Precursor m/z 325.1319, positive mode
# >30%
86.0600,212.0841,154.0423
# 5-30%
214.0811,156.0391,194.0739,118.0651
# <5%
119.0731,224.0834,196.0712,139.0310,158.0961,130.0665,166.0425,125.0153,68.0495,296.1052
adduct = [M+H]+
formula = C16H21ClN2O3
fragments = 212.0841 C11H15ClNO+, 154.0423 C8H9ClN+, 86.0600 C4H8NO+
groups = amide; secondary amine; benzene ring; morpholine; aryl chloride
smiles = CC1COC(c2ccccc2Cl)CN1C(=O)C1CNCCO1
instrument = Bruker timsTOF Pro 2
collision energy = 40 eV
ccs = 169.9
